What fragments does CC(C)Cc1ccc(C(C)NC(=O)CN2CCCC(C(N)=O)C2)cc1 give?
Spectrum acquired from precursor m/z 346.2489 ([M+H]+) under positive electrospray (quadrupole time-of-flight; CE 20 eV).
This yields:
346.2493 1.00; 186.1246 0.97; 169.0979 0.05;
161.1333 0.94; 152.0713 0.09; 141.1028 0.24
